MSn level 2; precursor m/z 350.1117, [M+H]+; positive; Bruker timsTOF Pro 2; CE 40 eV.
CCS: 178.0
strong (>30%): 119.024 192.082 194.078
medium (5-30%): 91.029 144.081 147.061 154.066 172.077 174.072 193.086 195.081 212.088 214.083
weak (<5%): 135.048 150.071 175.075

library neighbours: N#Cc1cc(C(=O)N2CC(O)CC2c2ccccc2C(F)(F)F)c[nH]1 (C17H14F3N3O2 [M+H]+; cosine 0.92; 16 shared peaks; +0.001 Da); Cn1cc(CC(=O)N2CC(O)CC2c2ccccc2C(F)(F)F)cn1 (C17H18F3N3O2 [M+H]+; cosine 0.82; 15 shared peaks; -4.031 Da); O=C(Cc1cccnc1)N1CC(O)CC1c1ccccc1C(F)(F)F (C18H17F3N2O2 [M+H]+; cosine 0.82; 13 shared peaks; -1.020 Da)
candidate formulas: C12H17F6N3S (-0.9 ppm), C17H14F3N3O2 (+1.8 ppm), C9H18F3N5O4S (+3.6 ppm); 88 CHNOPSFCl formulas within 10 ppm
formula: C17H14F3N3O2
fragments: 214.083 C11H11F3N+, 212.088 C11H12F2NO+, 192.082 C11H11FNO+, 144.081 C10H10N+, 119.024 C6H3N2O+
rdbe: 11
groups: amide; alcohol; nitrile; benzene ring; pyrrolidine; trifluoromethyl
smiles: N#Cc1c[nH]c(C(=O)N2CC(O)CC2c2ccccc2C(F)(F)F)c1
